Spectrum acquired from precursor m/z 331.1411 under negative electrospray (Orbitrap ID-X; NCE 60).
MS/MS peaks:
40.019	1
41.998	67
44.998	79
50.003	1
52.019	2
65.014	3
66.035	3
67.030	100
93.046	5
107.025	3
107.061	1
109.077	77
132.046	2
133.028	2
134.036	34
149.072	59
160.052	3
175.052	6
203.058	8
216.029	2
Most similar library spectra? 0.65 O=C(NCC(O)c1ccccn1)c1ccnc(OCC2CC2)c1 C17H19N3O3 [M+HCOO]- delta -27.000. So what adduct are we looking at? [M+HCOO]-. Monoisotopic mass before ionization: 286.1430. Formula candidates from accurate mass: C15H18N4O2 (-0.3 ppm), C15H26OS2 (+1.4 ppm), C10H21F3N4S (-3.5 ppm); 12 CHNOPSFCl formulas within 5 ppm. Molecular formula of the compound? C15H18N4O2. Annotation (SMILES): Cc1ccc(C(N)=O)cc1NC(=O)c1cnn(C(C)C)c1.
